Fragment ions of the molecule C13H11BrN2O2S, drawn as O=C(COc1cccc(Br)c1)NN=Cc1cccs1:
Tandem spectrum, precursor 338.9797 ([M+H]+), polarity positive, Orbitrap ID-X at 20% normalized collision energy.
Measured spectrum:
[110.0060,87] C5H4NS+; [127.0325,224] C5H7N2S+; [139.0325,1000] C6H7N2S+; [167.0275,766] C7H7N2OS+; [168.0354,104] C7H8N2OS+; [184.9599,131] C7H6BrO+; [320.9695,267] C13H10BrN2OS+; [338.9799,744] C13H12BrN2O2S+
